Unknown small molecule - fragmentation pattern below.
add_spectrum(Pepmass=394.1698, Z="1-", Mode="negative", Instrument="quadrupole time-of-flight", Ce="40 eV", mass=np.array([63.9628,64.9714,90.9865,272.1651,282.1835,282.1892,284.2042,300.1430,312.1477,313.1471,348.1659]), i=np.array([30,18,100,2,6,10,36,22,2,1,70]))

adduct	[M+HCOO]-
neutral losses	CH2O2 (formic acid from the adduct) to 348.1659
formula	C19H27NO3S
smiles	Cc1ccccc1C1(CNC(=O)C2CCS(=O)(=O)C2)CCCCC1
